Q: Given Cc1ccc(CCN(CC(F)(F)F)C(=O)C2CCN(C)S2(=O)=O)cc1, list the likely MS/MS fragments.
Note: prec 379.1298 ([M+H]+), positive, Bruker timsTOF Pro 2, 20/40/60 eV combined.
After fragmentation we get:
|m/z|relative abundance (%)|Annotation|
|:-:|:-:|:-:|
|77.039|2||
|91.055|16||
|103.055|4||
|104.062|3|C8H8+|
|117.070|11|C9H9+|
|119.086|100||
|379.131|5|C16H22F3N2O3S+|
